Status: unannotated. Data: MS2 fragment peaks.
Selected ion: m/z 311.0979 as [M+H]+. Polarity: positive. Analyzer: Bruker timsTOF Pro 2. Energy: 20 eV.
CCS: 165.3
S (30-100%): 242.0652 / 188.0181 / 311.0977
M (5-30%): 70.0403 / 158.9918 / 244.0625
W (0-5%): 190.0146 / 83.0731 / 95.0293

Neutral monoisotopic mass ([M+H]+): 311.0979 - 1.0073 = 310.0906 Da
Of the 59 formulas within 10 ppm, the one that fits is C13H15FN4O2S (+2.1 ppm, RDBE 8).
Main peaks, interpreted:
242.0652 C11H13FNO2S+, loss of C2H3N3
188.0181 C7H7FNO2S+, loss of C6H9N3
158.9918 C6H4FO2S+, loss of C7H12N4
70.0403 C2H4N3+, loss of C11H12FNO2S
Putative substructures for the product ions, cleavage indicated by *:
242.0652 *C1CCN(S(=O)(=O)c2ccc(F)cc2)CC1
158.9918 *S(=O)(=O)c1ccc(F)cc1
70.0403 *n1cncn1
This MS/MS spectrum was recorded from O=S(=O)(c1ccc(F)cc1)N1CCC(n2cncn2)CC1, which has the formula C13H15FN4O2S.
